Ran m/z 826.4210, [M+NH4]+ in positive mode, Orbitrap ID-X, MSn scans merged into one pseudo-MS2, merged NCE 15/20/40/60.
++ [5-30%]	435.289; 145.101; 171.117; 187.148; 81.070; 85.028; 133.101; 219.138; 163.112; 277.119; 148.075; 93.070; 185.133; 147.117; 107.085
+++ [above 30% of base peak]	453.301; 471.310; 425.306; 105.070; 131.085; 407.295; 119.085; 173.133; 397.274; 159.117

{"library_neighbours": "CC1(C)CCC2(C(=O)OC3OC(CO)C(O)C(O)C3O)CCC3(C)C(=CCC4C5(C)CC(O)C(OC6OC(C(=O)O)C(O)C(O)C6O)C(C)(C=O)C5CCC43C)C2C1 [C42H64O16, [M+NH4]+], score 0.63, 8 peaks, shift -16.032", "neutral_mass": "808.3881", "formula": "C41H60O16", "fragments": "471.310 C29H43O5+; 453.301 C29H41O4+; 425.306 C28H41O3+; 407.295 C28H39O2+; 173.133 C13H17+; 131.085 C10H11+; 119.085 C9H11+; 105.070 C8H9+", "rdbe": "12", "smiles": "C=C1CCC2(C(=O)OC3OC(CO)C(O)C(O)C3O)CCC3(C)C(=CCC4C5(C)CC(O)C(OC6OC(C(=O)O)C(O)C(O)C6O)C(C)(C=O)C5CCC43C)C2C1"}
